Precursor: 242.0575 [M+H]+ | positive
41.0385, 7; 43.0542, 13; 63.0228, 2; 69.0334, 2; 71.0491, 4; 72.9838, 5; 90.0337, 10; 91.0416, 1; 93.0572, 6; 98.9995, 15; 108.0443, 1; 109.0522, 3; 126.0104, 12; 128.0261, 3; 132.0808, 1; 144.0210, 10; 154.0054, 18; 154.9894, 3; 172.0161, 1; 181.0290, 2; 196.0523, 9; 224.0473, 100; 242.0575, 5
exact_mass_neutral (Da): 241.0506
Which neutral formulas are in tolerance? C10H12NO4P (-0.7 ppm), C11H12ClNO3 (-1.4 ppm), C7H10F3N3OS (+2.3 ppm), C5H13ClN5O2P (+2.8 ppm); 9 CHNOPSFCl formulas within 5 ppm
Neutral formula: C11H12ClNO3
Annotated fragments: 224.0473 C11H11ClNO2+, 154.0054 C7H5ClNO+, 43.0542 C3H7+
Assigned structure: CC(C)C(=O)Nc1ccc(Cl)c(C(=O)O)c1
Compound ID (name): 2-chloro-5-(2-methylpropanamido)benzoic acid
MS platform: Orbitrap ID-X, MSn scans merged into one pseudo-MS2
Energy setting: NCE 20/30/40/60 merged
